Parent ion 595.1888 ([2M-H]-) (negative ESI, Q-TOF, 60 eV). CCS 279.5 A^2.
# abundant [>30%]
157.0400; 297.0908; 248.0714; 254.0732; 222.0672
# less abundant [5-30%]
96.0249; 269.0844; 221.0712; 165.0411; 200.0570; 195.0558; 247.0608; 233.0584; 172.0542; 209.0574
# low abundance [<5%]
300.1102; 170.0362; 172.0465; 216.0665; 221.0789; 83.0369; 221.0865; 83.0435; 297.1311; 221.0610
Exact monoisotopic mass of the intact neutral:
298.0978
Assigned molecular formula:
C14H11FN6O
Which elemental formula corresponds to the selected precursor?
C28H21F2N12O2-
Determine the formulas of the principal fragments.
297.0908 C14H10FN6O-; 200.0570 C9H6N5O-; 96.0249 C5H3FN-; 83.0369 C2H3N4-
Unsaturation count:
12
Does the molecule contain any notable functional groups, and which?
amide; benzene ring; pyridine; aryl fluoride
Molecular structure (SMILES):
O=C(Nc1ccc(Cc2nnn[nH]2)cc1)c1ccncc1F
